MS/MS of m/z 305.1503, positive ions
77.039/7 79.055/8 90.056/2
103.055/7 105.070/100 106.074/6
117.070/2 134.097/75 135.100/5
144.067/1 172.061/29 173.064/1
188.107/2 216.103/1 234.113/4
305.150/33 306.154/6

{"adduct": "[M+H]+", "formula": "C16H20N2O4", "fragments": "172.061 C7H10NO4+; 134.097 C9H12N+; 105.070 C8H9+; 103.055 C8H7+; 79.055 C6H7+", "diagnostic_ions": "77.039 = phenyl", "smiles": "CN(CC(=O)O)C(=O)C1CC(=O)N(CCc2ccccc2)C1", "instrument": "Bruker timsTOF Pro 2", "collision_energy": "stepped 20/40/60 eV"}
